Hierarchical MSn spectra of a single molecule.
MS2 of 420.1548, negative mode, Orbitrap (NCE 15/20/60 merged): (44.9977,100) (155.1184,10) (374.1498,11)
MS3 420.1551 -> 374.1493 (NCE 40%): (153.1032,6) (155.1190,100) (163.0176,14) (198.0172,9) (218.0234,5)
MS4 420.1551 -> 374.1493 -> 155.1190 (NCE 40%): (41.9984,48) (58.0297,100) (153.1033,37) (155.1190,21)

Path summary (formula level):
C18H22F4N3O4- -(CH2O2)-> C17H20F4N3O2- -(C9H5F4NO)-> C8H15N2O-
What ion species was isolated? [M+HCOO]-. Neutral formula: C17H21F4N3O2. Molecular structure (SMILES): CC(=O)NCC1CCN(C(=O)NCc2ccc(F)cc2C(F)(F)F)CC1.
